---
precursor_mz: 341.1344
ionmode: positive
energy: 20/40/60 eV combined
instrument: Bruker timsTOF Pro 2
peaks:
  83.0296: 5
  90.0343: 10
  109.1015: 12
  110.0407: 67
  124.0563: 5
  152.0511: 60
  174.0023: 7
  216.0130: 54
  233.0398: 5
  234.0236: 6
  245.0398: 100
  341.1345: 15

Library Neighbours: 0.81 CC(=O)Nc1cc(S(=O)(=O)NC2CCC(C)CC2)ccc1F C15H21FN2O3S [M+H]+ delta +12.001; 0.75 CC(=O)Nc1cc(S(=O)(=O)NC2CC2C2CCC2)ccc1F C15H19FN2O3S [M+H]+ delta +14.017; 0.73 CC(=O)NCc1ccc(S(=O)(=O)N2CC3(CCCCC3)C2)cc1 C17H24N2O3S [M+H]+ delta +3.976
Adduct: [M+H]+
Formula: C16H21FN2O3S
Fragments: 245.0398 C9H10FN2O3S+, 216.0130 C8H7FNO3S+, 152.0511 C8H7FNO+, 110.0407 C6H5FN+, 109.1015 C8H13+
Smiles: CC(=O)Nc1cc(S(=O)(=O)N2CCC3CCCCC32)ccc1F
Name: N-[2-fluoro-5-(octahydro-1H-indole-1-sulfonyl)phenyl]acetamide
